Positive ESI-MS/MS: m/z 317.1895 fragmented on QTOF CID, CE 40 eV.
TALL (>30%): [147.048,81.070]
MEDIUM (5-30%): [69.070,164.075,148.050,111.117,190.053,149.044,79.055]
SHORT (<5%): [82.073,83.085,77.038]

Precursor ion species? [M+H]+. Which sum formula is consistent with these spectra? C15H28N2O3S. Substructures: urea. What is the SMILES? CC(C)(NC(=O)NCC1CCS(=O)(=O)CC1)C1CCCC1. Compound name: 3-(2-cyclopentylpropan-2-yl)-1-[(1,1-dioxo-1lambda6-thian-4-yl)methyl]urea.
